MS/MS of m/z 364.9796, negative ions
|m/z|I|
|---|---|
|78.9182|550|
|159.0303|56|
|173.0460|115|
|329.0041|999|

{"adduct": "[M+Cl]-", "formula": "C14H11BrN4O", "fragments": "329.0041 C14H10BrN4O-, 173.0460 C8H5N4O-, 78.9182 Br-", "diagnostic_ions": "78.9182 = bromide", "smiles": "Cc1cc2ncc(NC(=O)c3cccc(Br)c3)cn2n1", "instrument": "Orbitrap ID-X", "collision_energy": "NCE 15/20/60 merged"}
